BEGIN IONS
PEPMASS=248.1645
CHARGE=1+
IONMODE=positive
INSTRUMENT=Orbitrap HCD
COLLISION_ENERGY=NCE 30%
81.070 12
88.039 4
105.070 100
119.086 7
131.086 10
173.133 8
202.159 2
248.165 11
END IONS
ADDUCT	[M+H]+
NEUTRAL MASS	247.1572
FORMULA	C15H21NO2
PRECURSOR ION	C15H22NO2+
FRAGMENTS	173.133 C13H17+, 131.086 C10H11+, 119.086 C9H11+, 105.070 C8H9+, 81.070 C6H9+
NEUTRAL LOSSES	C2H5NO2 (glycine) to 173.133
SMILES	Cc1ccc(C2C(C)CCCN2CC(=O)O)cc1
